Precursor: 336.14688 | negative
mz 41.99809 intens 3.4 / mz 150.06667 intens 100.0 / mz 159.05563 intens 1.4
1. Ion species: [M-H]-
2. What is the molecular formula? C18H19N5O2
3. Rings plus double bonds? 12
4. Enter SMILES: n1c(-c2ccccc2)noc1CC(C)NC(=O)c1n[nH]c2c1CCC2
5. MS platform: Orbitrap ID-X
6. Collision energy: 20% (normalized)
